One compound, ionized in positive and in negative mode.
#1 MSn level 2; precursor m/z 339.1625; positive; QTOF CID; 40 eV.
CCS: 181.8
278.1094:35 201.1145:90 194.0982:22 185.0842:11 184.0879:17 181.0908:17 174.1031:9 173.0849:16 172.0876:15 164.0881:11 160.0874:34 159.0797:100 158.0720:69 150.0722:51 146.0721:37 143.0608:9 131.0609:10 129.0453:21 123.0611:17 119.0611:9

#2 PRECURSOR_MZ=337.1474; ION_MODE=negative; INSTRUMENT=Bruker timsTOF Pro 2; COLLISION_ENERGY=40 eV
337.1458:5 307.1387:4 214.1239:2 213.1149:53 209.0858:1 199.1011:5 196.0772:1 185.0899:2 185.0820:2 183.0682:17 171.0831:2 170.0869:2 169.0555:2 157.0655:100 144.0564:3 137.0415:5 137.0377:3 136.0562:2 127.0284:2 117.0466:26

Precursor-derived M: 338.1552 from 339.1625 as [M+H]+; 338.1547 from 337.1474 as [M-H]-.
- Elemental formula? C19H19FN4O
- Can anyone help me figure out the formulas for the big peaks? from the [M+H]+ precursor, 278.1094 C17H13FN3+; 194.0982 C11H13FNO+; 160.0874 C9H10N3+; 159.0797 C11H11O+; 150.0722 C9H9FN+
- Structural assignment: Nc1nc(CN2CCOC(c3ccc(F)cc3)C2)nc2ccccc12
